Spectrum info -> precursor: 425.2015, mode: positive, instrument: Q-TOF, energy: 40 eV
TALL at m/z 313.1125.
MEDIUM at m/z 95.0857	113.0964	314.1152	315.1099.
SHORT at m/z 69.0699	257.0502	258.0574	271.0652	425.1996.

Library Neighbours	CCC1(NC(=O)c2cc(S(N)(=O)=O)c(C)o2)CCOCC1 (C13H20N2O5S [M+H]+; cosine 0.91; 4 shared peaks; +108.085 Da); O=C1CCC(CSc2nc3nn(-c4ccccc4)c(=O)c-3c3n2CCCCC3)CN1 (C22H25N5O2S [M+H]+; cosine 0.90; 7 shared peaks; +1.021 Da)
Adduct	[M+H]+
Neutral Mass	424.1933
Candidate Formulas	C23H28N4O2S (+2.2 ppm), C11H30ClFN8O6 (-4.4 ppm), C24H31ClF2O2 (-9.1 ppm); 137 CHNOPSFCl formulas within 10 ppm
Formula	C23H28N4O2S
Smiles	CC(Sc1nc2nn(-c3ccccc3)c(=O)c-2c2n1CCCCC2)C1CCOCC1
Name	8-{[1-(oxan-4-yl)ethyl]sulfanyl}-4-phenyl-4,5,7,9-tetraazatricyclo[7.5.0.0,2,6]tetradeca-1,5,7-trien-3-one
